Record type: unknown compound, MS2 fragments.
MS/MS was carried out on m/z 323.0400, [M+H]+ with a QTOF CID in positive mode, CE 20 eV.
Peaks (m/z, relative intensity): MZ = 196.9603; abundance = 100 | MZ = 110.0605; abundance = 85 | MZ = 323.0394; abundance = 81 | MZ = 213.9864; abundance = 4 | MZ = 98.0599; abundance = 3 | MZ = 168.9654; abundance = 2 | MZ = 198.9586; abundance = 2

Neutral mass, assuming [M+H]+: 323.0400 - 1.0073 = 322.0327 Da.
Allowing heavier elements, C14H15BrN2O2 fits at +3.2 ppm (RDBE 8).
Main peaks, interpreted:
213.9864 C8H9BrNO+, loss of C6H7NO
196.9603 C8H6BrO+, loss of C6H10N2O
110.0605 C6H8NO+, loss of C8H8BrNO
Interpreted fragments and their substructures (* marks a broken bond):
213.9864 *NC(=O)c1cc(C)cc(Br)c1
196.9603 *C(=O)c1cc(C)cc(Br)c1
110.0605 *Cc1nc(C)c(C)o1
Output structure Cc1cc(Br)cc(C(=O)NCc2nc(C)c(C)o2)c1, formula C14H15BrN2O2.
